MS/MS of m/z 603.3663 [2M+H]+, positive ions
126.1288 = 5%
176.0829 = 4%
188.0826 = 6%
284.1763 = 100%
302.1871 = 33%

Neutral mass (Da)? 301.1790
Which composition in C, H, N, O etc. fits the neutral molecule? C17H23N3O2
Top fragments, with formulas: 302.1871 C17H24N3O2+, 284.1763 C17H22N3O+, 188.0826 C10H10N3O+, 176.0829 C9H10N3O+, 126.1288 C8H16N+
Functional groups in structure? alcohol, nitrile, urea, benzene ring
Top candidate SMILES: CC1(CNC(=O)NCc2cccc(C#N)c2)CCCCC1O
Instrument: Bruker timsTOF Pro 2
CE: 40 eV
Collision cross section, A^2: 235.2
